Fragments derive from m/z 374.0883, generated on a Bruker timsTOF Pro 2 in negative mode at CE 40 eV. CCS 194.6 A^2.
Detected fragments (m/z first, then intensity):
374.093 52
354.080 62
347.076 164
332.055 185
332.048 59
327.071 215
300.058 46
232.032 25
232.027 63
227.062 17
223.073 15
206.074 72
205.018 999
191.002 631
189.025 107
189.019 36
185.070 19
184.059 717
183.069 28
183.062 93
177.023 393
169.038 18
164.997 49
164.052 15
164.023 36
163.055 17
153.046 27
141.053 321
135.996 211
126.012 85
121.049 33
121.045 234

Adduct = [M-H]-
Formula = C19H16ClF2N3O
Smiles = Cc1c(NC(=O)c2ccc(C(C)(F)F)cc2)cnn1-c1ccc(Cl)cc1
